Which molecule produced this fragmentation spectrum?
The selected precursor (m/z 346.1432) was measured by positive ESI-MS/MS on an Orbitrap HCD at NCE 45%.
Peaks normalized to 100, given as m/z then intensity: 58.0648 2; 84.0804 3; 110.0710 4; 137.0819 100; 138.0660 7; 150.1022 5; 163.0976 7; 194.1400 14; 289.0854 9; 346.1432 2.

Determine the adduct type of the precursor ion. [M+H]+
Dominant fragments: 289.0854 C14H14ClN4O+; 194.1400 C9H16N5+; 163.0976 C8H11N4+; 150.1022 C8H12N3+; 138.0660 C6H8N3O+; 137.0819 C6H9N4+; 110.0710 C5H8N3+; 84.0804 C5H10N+
Write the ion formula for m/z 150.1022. C8H12N3+
Which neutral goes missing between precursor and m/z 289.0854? C3H7N
What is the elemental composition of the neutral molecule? C17H20ClN5O
What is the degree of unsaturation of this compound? 10
Substructure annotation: amide; tertiary amine; aniline nitrogen; benzene ring; piperazine; pyrimidine; aryl chloride
Structure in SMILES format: CN1CCN(c2cc(NC(=O)Cc3ccc(Cl)cc3)ncn2)CC1
